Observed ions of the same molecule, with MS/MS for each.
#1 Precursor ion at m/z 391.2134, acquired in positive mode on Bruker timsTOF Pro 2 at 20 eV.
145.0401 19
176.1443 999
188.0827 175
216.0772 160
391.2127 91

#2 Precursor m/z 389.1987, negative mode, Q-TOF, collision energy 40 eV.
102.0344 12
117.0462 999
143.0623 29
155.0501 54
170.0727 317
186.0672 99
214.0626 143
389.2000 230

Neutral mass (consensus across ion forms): 390.2061 from 391.2134 as [M+H]+, 390.2060 from 389.1987 as [M-H]-
formula	C23H26N4O2
fragments	from the [M-H]- precursor, 214.0626 C11H8N3O2-, 186.0672 C10H8N3O-, 170.0727 C10H8N3-, 155.0501 C11H7O-, 117.0462 C7H5N2-
smiles	CC(NC(=O)c1[nH]nc2ccccc12)C(=O)N1CC(c2ccccc2)C(C)(C)C1
